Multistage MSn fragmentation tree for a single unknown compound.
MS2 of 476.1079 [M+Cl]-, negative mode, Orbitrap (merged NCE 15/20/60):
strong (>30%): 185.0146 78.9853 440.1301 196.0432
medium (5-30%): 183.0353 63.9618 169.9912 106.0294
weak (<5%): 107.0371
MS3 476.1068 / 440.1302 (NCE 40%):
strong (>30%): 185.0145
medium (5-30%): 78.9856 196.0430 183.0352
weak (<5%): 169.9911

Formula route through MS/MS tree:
C19H27ClN3O5S2-, minus ClH gives C19H26N3O5S2-
formula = C19H27N3O5S2
smiles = CN(CCOc1ccc(NS(C)(=O)=O)cc1)CCc1ccc(NS(C)(=O)=O)cc1
name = Dofetilide
